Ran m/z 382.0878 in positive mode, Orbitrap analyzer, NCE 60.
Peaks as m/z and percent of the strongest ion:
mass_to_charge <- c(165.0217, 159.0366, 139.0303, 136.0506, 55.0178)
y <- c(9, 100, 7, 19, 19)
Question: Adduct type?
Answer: [M+H]+
Question: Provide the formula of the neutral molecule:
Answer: C16H14ClF2N5O2
Question: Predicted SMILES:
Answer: Cn1cc(C(=O)NCCc2nc(-c3ccc(Cl)cc3)no2)c(C(F)F)n1
